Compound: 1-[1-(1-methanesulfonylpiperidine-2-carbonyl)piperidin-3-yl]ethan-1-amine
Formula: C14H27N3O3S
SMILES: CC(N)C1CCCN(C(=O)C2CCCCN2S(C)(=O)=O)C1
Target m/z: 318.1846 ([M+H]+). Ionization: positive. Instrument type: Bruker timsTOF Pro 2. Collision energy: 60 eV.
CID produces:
STRONG (above 30% of base peak): 84.081 [C5H10N+], 162.059 [C6H12NO2S+]
MEDIUM (5-30%): 83.073 [C5H9N+]
WEAK (below 5%): 78.985 [CH3O2S+], 82.065 [C5H8N+], 112.112 [C7H14N+]
CCS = 168.5
